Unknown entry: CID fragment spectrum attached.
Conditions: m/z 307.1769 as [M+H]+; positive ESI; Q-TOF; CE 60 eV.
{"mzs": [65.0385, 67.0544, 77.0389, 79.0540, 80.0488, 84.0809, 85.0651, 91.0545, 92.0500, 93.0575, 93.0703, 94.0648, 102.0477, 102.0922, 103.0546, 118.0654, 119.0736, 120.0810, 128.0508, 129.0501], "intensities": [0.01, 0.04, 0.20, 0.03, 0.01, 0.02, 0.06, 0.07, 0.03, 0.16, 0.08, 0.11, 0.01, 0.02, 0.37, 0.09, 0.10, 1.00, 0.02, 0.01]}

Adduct [M+H]+ -> M = 307.1769 - 1.0073 = 306.1696 Da
Accurate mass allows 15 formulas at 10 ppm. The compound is C15H22N4O3 (+1.4 ppm, 7 rings plus double bonds).
Product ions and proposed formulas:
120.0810 C8H10N+, loss of C7H13N3O3
119.0736 C8H9N+, loss of C7H14N3O3
118.0654 C8H8N+, loss of C7H15N3O3
103.0546 C8H7+, loss of C7H16N4O3
94.0648 C6H8N+, loss of C9H15N3O3
93.0575 C6H7N+, loss of C9H16N3O3
77.0389 C6H5+, loss of C9H18N4O3; phenyl
Assign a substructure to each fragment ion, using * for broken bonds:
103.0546 *c1ccc(C(*)C)cc1
94.0648 *Nc1ccc(*)cc1
93.0575 *Nc1ccc(*)cc1
77.0389 *c1ccc(*)cc1
Formula C15H22N4O3 - structure NC(=O)Nc1ccc(C(C)NC(=O)NCC2CCCO2)cc1.
